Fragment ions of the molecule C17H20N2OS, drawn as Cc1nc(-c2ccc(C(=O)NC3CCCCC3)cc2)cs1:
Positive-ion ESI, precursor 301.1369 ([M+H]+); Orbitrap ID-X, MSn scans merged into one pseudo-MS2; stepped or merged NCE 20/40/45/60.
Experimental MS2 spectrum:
mz,intensity
51.023,35
62.018,6
65.038,8
77.038,34
79.054,25
80.049,3
91.054,21
92.049,2
95.049,21
103.054,16
105.070,100
112.112,4
126.037,12
135.055,6
152.016,6
169.043,48
197.074,56
301.137,92
